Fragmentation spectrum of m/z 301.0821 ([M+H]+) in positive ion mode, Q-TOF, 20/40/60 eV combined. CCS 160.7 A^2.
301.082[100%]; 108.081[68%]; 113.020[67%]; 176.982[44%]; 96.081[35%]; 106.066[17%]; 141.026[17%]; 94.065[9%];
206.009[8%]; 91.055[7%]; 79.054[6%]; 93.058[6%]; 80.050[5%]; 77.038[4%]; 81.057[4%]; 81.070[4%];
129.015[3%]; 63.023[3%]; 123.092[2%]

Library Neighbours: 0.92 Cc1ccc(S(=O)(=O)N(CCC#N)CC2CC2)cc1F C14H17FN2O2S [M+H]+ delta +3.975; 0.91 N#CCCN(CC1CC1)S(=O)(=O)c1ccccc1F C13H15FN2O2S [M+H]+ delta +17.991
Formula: C13H14F2N2O2S
Fragments: 176.982 C6H3F2O2S+, 113.020 C6H3F2+, 108.081 C7H10N+, 106.066 C7H8N+, 96.081 C6H10N+
Smiles: N#CCCN(CC1CC1)S(=O)(=O)c1cccc(F)c1F
